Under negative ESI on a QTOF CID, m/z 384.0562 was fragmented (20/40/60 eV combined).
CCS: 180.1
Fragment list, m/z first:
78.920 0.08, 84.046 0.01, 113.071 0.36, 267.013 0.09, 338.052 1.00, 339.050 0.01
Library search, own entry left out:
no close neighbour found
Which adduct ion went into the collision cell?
[M+HCOO]-
exact_mass_neutral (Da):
339.0582
Elemental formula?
C14H18BrN3O2
NEUTRAL_LOSSES:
CH2O2 (formic acid from the adduct) to 338.052
Diagnostic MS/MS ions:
78.920 = bromide
What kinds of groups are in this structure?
lactam, urea, benzene ring, aryl bromide
SMILES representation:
CC(NC(=O)N1CCNC(=O)CC1)c1ccccc1Br
